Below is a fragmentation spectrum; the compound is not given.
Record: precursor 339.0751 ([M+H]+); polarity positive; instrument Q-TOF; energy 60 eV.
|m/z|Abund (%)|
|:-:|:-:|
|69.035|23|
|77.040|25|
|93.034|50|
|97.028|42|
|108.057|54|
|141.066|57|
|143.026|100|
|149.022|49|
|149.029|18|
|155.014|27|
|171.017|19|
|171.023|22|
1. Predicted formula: C15H15ClN2O5
2. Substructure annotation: carboxylic acid; amide; methoxy; benzene ring; aryl chloride
3. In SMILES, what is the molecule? COc1ccc(C(NC(=O)c2c(C)noc2C)C(=O)O)cc1Cl
